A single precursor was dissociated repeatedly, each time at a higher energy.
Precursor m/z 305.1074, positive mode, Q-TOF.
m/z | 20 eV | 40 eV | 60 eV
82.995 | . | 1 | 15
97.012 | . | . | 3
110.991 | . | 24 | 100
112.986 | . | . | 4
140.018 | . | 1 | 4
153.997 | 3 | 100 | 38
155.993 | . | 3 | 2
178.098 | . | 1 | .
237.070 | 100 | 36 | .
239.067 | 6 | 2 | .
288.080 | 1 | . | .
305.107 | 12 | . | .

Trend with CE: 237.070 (C11H13N2O2S+) dominant early, 110.991 (C5H3OS+) dominant late.
ADDUCT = [M+H]+
FRAGMENTS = 237.070 C11H13N2O2S+; 153.997 C6H4NO2S+; 110.991 C5H3OS+; 82.995 C4H3S+
FORMULA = C14H16N4O2S
SMILES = NC(=O)c1ccc(C(=O)N2CCCC2Cn2cccn2)s1
